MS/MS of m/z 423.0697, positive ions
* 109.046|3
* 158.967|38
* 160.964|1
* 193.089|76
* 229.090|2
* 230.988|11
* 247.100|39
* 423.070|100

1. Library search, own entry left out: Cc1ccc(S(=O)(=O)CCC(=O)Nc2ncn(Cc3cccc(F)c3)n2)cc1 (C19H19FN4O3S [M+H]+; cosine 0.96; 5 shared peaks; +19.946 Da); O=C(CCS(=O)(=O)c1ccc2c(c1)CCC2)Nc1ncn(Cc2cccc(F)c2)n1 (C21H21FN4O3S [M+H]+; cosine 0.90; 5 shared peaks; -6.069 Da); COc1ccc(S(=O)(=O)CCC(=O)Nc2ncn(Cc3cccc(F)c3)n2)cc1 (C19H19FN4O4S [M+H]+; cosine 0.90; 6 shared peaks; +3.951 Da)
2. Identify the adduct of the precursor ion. [M+H]+
3. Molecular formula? C18H16ClFN4O3S
4. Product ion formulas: 230.988 C9H8ClO3S+; 109.046 C7H6F+
5. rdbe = 12
6. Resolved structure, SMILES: O=C(CCS(=O)(=O)c1ccccc1Cl)Nc1ncn(Cc2cccc(F)c2)n1
7. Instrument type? Bruker timsTOF Pro 2
8. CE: 20 eV
9. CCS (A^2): 198.5
